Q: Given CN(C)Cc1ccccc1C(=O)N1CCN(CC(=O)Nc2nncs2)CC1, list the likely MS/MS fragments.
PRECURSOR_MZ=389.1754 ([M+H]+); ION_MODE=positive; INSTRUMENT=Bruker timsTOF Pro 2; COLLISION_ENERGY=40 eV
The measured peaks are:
picco 91.055: 3
picco 119.050: 20
picco 162.092: 100
picco 215.118: 6
